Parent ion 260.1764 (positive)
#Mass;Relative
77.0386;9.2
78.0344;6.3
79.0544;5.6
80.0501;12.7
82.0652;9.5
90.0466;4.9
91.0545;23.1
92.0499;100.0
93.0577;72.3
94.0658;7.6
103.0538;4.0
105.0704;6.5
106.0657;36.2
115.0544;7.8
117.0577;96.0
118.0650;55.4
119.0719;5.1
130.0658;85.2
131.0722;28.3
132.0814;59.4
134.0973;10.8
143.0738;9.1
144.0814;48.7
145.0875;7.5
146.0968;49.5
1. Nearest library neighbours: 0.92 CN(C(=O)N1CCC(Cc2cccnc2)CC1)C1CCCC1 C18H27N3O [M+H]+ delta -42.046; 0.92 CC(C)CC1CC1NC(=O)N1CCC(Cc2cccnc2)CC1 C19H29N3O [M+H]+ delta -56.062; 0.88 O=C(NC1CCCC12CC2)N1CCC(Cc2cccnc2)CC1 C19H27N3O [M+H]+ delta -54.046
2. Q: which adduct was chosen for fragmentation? [M+H]+
3. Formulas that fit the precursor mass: C15H21N3O (+2.6 ppm), C13H26NO2P (-3.8 ppm), C14H26ClNO (-4.5 ppm), C8H18FN9 (+8.5 ppm); 6 CHNOPSFCl formulas within 10 ppm
4. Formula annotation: C15H21N3O
5. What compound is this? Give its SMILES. C=CCNC(=O)N1CCC(Cc2cccnc2)CC1
6. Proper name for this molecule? N-(prop-2-en-1-yl)-4-[(pyridin-3-yl)methyl]piperidine-1-carboxamide
7. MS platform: Bruker timsTOF Pro 2
8. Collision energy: 60 eV
9. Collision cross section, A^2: 160.6
